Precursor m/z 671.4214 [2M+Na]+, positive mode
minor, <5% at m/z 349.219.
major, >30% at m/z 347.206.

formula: C16H28N4O3
precursor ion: C32H56N8NaO6+
fragments: 347.206 C16H28N4NaO3+
instrument: Bruker timsTOF Pro 2
collision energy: 20 eV
ccs: 252.9
